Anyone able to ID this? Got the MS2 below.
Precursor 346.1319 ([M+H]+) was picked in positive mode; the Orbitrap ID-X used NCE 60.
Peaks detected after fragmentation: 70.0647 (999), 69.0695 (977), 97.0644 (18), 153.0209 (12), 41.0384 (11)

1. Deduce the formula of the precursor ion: C18H21ClN3O2+
2. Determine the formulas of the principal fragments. 70.0647 C4H8N+; 69.0695 C5H9+
3. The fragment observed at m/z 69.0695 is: C5H9+
4. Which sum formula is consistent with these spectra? C18H20ClN3O2
5. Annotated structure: O=C(C1CCCC1)N1CCCC1c1nc(-c2cccc(Cl)c2)no1
6. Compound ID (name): 3-(3-CHLOROPHENYL)-5-(1-CYCLOPENTANECARBONYLPYRROLIDIN-2-YL)-1,2,4-OXADIAZOLE
